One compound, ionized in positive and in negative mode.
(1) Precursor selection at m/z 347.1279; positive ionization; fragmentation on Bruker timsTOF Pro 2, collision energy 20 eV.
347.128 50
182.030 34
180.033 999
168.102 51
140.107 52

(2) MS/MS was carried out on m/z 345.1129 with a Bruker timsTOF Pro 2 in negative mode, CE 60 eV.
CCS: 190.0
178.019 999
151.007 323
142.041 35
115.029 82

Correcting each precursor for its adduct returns 346.1206 from 347.1279 as [M+H]+, 346.1202 from 345.1129 as [M-H]-.
{"formula": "C17H19ClN4O2", "fragments": "from the [M+H]+ precursor, 180.033 C8H7ClN3+; 168.102 C9H14NO2+; 140.107 C8H14NO+", "smiles": "CC(NC(=O)C1CCCC1)C(=O)Nc1ccc2cc(Cl)cnc2n1"}
